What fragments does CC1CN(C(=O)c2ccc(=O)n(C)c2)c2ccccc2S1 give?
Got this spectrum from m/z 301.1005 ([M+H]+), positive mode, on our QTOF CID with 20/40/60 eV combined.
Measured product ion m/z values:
- s [>30%]: 301.102
- m [5-30%]: 109.053; 136.033; 138.055; 227.082; 259.054
- w [<5%]: 80.050; 81.058; 108.045; 164.053; 184.064; 212.058; 244.031
Ion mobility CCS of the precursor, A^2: 170.2
